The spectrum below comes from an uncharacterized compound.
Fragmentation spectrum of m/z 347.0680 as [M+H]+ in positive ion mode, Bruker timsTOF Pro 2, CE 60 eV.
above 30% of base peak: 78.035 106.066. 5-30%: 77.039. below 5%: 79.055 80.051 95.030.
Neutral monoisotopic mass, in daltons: 346.0599. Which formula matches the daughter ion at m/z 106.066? C7H8N+. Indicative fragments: 77.039 = phenyl. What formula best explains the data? C14H13F3N2O3S. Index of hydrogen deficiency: 8. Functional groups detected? sulfonamide; benzene ring; pyridine; trifluoromethyl. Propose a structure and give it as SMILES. CC(NS(=O)(=O)c1ccccc1OC(F)(F)F)c1ccccn1.
